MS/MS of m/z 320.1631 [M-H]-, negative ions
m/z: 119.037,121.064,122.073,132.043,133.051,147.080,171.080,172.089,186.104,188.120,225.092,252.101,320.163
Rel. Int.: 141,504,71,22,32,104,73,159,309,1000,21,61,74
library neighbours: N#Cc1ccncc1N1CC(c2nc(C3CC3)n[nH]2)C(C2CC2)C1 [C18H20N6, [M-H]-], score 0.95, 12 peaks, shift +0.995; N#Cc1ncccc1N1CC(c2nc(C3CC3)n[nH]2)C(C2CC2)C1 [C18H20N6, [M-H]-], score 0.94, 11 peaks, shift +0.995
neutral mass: 321.1702
formula: C17H19N7
smiles: C1C(c2nc(C3CC3)n[nH]2)C(C2CC2)CN1c1nccnc1C#N
name: 3-[(3R,4R)-3-cyclopropyl-4-(3-cyclopropyl-1H-1,2,4-triazol-5-yl)pyrrolidin-1-yl]pyrazine-2-carbonitrile
instrument: Bruker timsTOF Pro 2
collision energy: 40 eV
ccs: 184.4
